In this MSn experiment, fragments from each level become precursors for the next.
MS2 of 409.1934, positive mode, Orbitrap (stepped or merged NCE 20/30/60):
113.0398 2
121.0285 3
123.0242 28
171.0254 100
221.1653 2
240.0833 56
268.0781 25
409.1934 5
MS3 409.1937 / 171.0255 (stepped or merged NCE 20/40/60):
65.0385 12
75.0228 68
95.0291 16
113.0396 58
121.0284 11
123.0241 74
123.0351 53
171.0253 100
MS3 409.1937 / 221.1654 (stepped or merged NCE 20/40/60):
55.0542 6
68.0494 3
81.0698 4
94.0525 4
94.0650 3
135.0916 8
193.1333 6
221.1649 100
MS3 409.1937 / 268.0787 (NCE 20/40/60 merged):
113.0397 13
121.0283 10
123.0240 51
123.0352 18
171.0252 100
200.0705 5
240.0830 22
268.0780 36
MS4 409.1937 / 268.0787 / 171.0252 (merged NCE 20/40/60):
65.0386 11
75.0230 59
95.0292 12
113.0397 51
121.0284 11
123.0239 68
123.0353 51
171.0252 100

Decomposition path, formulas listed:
C21H27F2N2O4+, minus C13H22N2O2 gives C8H5F2O2+
C21H27F2N2O4+, minus C8H6F2O3 gives C13H21N2O+
C21H27F2N2O4+, minus C8H15NO gives C13H12F2NO3+, minus C5H7NO gives C8H5F2O2+
1. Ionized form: [M+H]+
2. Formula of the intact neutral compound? C21H26F2N2O4
3. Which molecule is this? 1-[2-(difluoromethoxy)benzoyl]-2-[3-(oxan-4-yl)azetidine-1-carbonyl]pyrrolidine
4. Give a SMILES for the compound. O=C(C1CCCN1C(=O)c1ccccc1OC(F)F)N1CC(C2CCOCC2)C1
